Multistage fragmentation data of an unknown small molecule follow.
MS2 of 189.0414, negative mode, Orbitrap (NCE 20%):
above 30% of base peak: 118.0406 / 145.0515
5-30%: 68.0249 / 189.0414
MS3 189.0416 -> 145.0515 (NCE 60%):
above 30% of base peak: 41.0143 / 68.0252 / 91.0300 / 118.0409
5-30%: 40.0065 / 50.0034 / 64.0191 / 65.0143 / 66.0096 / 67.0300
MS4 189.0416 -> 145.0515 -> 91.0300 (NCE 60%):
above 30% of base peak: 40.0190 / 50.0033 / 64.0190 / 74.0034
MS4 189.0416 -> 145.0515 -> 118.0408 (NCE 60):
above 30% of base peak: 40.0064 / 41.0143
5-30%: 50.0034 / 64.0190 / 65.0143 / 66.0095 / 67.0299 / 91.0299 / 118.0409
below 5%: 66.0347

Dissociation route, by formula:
C8H5N4O2- -(CO2)-> C7H5N4- -(C2H2N2)-> C5H3N2-
C8H5N4O2- -(CO2)-> C7H5N4- -(CHN)-> C6H4N3-
adduct: [M-H]-
formula: C8H6N4O2
smiles: O=C(O)c1ccnc(-n2cncn2)c1
